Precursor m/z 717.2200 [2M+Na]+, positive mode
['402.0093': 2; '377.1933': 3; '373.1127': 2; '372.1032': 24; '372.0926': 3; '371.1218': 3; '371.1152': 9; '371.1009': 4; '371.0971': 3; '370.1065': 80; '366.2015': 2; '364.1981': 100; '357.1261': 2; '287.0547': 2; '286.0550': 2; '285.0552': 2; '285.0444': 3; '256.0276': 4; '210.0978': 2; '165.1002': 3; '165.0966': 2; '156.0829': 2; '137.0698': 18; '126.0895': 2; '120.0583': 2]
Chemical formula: C16H18ClN5O2
Annotated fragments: 256.0276 C13H7ClN3O+
Elucidated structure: Cc1cc(NC(=O)N2CC(=O)N(CC)C2)nn1-c1cccc(Cl)c1
Give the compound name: N-[1-(3-chlorophenyl)-5-methyl-1H-pyrazol-3-yl]-3-ethyl-4-oxoimidazolidine-1-carboxamide
Instrument: Bruker timsTOF Pro 2
Which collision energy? 60 eV
Collision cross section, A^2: 262.7
